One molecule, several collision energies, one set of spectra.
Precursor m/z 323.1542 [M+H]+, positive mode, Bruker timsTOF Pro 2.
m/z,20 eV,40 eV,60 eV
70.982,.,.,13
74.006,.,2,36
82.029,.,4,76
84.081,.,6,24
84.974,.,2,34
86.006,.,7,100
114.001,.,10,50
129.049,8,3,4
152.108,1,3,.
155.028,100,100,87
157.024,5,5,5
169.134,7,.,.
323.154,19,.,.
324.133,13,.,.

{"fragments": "155.028 C6H7N2OS+; 84.081 C5H10N+; 82.029 C4H4NO+", "formula": "C15H22N4O2S", "smiles": "CNc1snc(C)c1C(=O)NC1CCN(C(=O)C2CC2)CC1", "name": "N-(1-cyclopropanecarbonylpiperidin-4-yl)-3-methyl-5-(methylamino)-1,2-thiazole-4-carboxamide"}
